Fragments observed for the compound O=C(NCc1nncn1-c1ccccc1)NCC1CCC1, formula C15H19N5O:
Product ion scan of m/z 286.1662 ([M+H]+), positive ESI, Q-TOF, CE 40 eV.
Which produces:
146.0718; 100% | 158.0718; 45% | 131.0609; 31% | 201.0781; 7% | 175.0984; 7% | 77.0391; 5% | 104.0500; 3%
